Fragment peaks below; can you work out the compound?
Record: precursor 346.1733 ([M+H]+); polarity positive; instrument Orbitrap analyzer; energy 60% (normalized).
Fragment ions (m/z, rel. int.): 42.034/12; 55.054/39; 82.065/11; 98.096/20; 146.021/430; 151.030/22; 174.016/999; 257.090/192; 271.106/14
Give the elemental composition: C16H22F3N3O2
Output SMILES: CC1CN(C(=O)c2ccncc2C(F)(F)F)CCN1CC(C)(C)O
